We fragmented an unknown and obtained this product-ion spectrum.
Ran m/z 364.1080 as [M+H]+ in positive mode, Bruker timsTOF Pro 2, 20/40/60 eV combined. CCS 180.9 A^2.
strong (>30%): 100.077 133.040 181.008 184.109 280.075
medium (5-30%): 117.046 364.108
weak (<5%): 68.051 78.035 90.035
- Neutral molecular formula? C15H17N5O4S
- SMILES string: COC1CC(c2nc(C)no2)N(S(=O)(=O)c2c[nH]c3ncccc23)C1
- So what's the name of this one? 5-[(2R,4S)-4-methoxy-1-{1H-pyrrolo[2,3-b]pyridine-3-sulfonyl}pyrrolidin-2-yl]-3-methyl-1,2,4-oxadiazole
